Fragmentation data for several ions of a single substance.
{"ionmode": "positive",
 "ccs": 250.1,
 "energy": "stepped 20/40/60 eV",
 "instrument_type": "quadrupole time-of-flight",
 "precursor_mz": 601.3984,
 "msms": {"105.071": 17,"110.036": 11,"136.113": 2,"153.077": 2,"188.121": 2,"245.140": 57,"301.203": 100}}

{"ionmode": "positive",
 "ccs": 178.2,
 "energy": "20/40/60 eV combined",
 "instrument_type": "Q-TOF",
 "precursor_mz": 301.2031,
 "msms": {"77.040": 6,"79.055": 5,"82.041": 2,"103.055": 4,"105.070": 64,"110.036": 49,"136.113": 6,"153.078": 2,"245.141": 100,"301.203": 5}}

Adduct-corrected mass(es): 300.1956 from 601.3984 as [2M+H]+, 300.1958 from 301.2031 as [M+H]+.
Question: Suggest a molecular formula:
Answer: C17H24N4O
Question: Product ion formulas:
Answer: from the [M+H]+ precursor, 245.141 C13H17N4O+, 136.113 C9H14N+, 110.036 C4H4N3O+, 105.070 C8H9+, 77.040 C6H5+
Question: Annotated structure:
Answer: Cc1ccccc1CN(C)C(=O)Nc1cnn(C(C)(C)C)c1
